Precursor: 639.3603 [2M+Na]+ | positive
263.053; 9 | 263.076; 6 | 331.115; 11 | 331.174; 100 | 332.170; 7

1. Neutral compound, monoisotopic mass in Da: 308.1848
2. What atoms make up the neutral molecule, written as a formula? C15H24N4O3
3. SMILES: CNc1nc(C)cc(C(=O)N2CC(COC)OC(C)(C)C2)n1
4. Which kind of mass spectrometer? Bruker timsTOF Pro 2
5. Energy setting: 60 eV
6. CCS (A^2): 257.2
